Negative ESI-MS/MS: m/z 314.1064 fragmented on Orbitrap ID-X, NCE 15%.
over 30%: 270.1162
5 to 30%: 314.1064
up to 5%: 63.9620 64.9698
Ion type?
[M-H]-
Possible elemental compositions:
C7H16ClF2N9O (+0.7 ppm), C14H21NO5S (-1.2 ppm), C10H17F4N5S (-1.3 ppm), C9H20Cl2FN7 (-1.4 ppm); 18 CHNOPSFCl formulas within 5 ppm
Which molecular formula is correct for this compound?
C14H21NO5S
Composition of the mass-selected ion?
C14H20NO5S-
What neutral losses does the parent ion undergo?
CO2 (carbon dioxide) to 270.1162
Functional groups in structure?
carboxylic acid; amide; sulfone
What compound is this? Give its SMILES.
O=C(O)C1(C(=O)NCC2CCS(=O)(=O)C2)CC2(CCC2)C1
